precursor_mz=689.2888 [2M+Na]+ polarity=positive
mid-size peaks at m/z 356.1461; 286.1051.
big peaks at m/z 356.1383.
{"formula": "C17H20FN3O3", "precursor_ion": "C34H40F2N6NaO6+", "fragments": "356.1383 C17H20FN3NaO3+", "instrument": "Bruker timsTOF Pro 2", "collision_energy": "60 eV", "ccs": "254.4"}
